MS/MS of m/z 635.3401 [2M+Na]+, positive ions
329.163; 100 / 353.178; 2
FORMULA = C17H23FN2O2
INSTRUMENT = Bruker timsTOF Pro 2
COLLISION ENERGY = 20/40/60 eV combined
CCS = 254.6
